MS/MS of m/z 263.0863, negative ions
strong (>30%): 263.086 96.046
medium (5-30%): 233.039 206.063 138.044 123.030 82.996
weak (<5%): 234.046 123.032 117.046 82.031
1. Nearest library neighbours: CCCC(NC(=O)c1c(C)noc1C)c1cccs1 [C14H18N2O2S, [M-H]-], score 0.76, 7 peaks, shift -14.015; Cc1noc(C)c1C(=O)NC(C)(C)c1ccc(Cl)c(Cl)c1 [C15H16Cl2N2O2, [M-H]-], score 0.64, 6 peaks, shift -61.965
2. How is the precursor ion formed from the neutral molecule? [M-H]-
3. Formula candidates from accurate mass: C13H16N2O2S (+1.2 ppm), C8H11F3N6O (-4.0 ppm), C11H21O3PS (-5.0 ppm), C5H12F4N6O2 (-8.4 ppm); 24 CHNOPSFCl formulas within 10 ppm
4. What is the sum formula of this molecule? C13H16N2O2S
5. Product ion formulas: 234.046 C11H10N2O2S-; 233.039 C11H9N2O2S-; 138.044 C6H6N2O2-; 96.046 C5H6NO-; 82.996 C4H3S-; 82.031 C4H4NO-
6. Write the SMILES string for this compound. c1(C(=O)NC(CC)c2cccs2)c(C)noc1C
7. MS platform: Bruker timsTOF Pro 2
8. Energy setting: 20 eV
9. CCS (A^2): 160.3
